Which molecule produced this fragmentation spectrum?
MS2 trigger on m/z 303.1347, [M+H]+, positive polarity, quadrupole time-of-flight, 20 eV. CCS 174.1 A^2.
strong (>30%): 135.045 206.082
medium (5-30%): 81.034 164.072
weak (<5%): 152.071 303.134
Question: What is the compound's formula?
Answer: C16H18N2O4
Question: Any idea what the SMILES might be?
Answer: COc1ccccc1C(=O)NCCC(=O)NCc1ccco1
